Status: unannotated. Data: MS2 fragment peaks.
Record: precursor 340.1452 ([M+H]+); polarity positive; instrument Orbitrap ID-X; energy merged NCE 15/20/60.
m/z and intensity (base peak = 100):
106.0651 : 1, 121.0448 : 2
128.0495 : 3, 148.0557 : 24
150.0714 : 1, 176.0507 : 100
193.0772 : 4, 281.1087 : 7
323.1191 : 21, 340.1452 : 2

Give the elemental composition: C19H18FN3O2. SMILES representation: Cn1cc(C(=O)NC(CC(N)=O)c2ccccc2)c2cc(F)ccc21.
